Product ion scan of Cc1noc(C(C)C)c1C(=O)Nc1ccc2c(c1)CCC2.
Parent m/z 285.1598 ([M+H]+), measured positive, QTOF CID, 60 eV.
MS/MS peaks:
Large	82.0290 [C4H4NO+], 115.0546 [C9H7+]
Medium	77.0383 [C6H5+], 91.0542 [C7H7+], 103.0541 [C8H7+], 105.0700 [C8H9+], 106.0651 [C7H8N+], 117.0579 [C8H7N+], 117.0695 [C9H9+], 132.0811 [C9H10N+], 134.0969 [C9H12N+], 152.0713 [C8H10NO2+]
CCS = 174.0
